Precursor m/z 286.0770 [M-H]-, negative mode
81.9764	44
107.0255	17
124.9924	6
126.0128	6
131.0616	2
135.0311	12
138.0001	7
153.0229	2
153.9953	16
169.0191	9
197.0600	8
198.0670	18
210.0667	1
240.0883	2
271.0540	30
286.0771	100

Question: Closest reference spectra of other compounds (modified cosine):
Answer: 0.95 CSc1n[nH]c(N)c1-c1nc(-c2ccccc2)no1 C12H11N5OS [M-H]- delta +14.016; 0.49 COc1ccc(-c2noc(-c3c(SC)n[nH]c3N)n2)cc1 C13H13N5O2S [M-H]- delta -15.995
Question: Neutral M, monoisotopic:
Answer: 287.0841
Question: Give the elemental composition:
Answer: C13H13N5OS
Question: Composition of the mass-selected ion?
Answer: C13H12N5OS-
Question: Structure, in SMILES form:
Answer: CSc1n[nH]c(N)c1-c1nc(-c2ccc(C)cc2)no1
Question: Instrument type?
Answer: Bruker timsTOF Pro 2
Question: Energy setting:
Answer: stepped 20/40/60 eV
Question: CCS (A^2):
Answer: 170.5
